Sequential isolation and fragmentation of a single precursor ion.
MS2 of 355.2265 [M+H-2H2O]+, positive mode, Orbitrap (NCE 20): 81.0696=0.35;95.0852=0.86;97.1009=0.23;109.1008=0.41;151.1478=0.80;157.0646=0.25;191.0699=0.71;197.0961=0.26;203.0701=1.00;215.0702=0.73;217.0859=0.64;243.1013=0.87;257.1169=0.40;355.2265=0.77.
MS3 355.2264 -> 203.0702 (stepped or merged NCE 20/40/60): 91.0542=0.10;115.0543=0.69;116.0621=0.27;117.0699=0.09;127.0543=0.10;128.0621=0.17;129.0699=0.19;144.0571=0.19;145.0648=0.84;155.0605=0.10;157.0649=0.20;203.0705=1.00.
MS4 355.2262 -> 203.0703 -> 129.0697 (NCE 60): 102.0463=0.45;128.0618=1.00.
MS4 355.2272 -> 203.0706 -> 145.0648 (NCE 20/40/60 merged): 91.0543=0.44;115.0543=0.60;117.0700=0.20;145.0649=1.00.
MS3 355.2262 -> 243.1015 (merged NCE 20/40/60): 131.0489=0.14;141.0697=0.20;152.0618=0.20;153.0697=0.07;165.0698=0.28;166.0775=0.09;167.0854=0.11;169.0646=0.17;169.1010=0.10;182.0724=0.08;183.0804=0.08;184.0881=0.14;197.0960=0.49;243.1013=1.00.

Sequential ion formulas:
C23H31O3+ -(C11H20)-> C12H11O3+ -(C2H2O3)-> C10H9+
C23H31O3+ -(C11H20)-> C12H11O3+ -(C2H2O2)-> C10H9O+
C23H31O3+ -(C8H16)-> C15H15O3+
Q: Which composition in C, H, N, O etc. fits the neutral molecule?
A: C23H34O5
Q: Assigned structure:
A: CCCCCC(O)CCC1C(O)CC2Cc3c(cccc3OCC(=O)O)CC21
Q: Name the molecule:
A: Treprostinil
